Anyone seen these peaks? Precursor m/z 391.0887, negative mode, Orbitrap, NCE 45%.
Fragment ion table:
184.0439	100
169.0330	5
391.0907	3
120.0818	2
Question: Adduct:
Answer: [M-H]-
Question: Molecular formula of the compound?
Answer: C19H21ClN2O3S
Question: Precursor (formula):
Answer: C19H20ClN2O3S-
Question: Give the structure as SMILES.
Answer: Cc1ccc(S(=O)(=O)NCC2CC(=O)N(c3ccc(Cl)cc3)C2)c(C)c1
